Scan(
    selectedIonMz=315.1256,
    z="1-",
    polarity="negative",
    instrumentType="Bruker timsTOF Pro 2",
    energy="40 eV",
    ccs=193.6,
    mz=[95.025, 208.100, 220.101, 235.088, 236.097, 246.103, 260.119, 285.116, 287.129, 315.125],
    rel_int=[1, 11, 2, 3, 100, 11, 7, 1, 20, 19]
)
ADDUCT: [M-H]-
FORMULA: C19H16N4O
SMILES: Cc1ccc(C)c2[nH]c(-c3ccc(Oc4cnccn4)cc3)nc12
